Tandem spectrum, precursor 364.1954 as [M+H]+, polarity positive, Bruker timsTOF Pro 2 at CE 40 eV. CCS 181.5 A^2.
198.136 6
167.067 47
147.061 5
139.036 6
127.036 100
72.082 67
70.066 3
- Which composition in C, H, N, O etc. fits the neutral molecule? C18H23F2N5O
- Precursor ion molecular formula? C18H24F2N5O+
- Calc. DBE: 9
- Structural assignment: CN(C)CCn1ccc(NC(=O)NC2(c3c(F)cccc3F)CCC2)n1
